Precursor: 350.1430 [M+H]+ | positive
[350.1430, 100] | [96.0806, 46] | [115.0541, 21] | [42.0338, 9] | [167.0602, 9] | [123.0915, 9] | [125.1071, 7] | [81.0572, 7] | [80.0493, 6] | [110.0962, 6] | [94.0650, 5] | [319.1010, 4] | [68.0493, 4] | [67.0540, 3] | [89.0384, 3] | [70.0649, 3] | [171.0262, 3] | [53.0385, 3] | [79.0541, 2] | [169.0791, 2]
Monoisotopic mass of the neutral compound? 349.1361
Anyone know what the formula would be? C19H19N5S
Elemental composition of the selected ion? C19H20N5S+
Annotate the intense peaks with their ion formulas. 319.1010 C18H15N4S+; 96.0806 C6H10N+; 81.0572 C5H7N+; 80.0493 C5H6N+; 42.0338 C2H4N+
Molecular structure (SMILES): CN1CCC(c2nnc3sc(-c4ccc5ccccc5c4)nn23)CC1
Instrument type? Orbitrap ID-X, MSn scans merged into one pseudo-MS2
Energy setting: NCE 20/40/45/60 merged
